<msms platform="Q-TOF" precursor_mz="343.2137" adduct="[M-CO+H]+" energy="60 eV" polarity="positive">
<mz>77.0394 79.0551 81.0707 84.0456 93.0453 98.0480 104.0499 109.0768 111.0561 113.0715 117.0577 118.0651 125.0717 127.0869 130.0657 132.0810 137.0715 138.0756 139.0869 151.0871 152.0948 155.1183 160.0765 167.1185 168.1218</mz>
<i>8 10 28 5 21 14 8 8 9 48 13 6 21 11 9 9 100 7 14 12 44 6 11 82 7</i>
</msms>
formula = C20H26N4O3
rdbe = 10
groups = amide, phenol, benzene ring, piperazine, pyrazole
smiles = Cc1nn(C)c(C)c1CCC(=O)N1CCN(C(=O)c2ccccc2O)CC1
name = 1-[4-(2-hydroxybenzoyl)piperazin-1-yl]-3-(1,3,5-trimethyl-1H-pyrazol-4-yl)propan-1-one
